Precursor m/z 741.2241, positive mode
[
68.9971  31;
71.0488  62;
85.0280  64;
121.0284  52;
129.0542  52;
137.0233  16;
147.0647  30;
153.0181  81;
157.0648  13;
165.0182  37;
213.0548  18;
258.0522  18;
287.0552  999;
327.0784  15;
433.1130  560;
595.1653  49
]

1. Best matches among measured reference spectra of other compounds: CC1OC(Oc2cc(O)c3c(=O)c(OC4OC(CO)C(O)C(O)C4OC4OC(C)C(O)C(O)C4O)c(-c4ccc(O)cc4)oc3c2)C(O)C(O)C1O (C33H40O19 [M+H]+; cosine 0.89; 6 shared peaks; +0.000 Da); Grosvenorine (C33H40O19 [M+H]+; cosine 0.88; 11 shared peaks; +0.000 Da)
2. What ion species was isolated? [M+H]+
3. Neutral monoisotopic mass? 740.2164
4. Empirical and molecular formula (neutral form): C33H40O19
5. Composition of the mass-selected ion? C33H41O19+
6. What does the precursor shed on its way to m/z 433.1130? C12H20O9
7. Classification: Phenylpropanoids and polyketides / Flavonoids
8. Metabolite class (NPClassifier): Shikimates and Phenylpropanoids; Flavonoids
9. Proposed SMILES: O(CC1OC(Oc2c(-c3ccc(O)cc3)oc3cc(OC4OC(C)C(O)C(O)C4O)cc(O)c3c2=O)C(O)C(O)C1O)C1OC(C)C(O)C(O)C1O
10. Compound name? Robinin
11. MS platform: Orbitrap ID-X, MSn scans merged into one pseudo-MS2
12. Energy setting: merged NCE 15/20/40/60
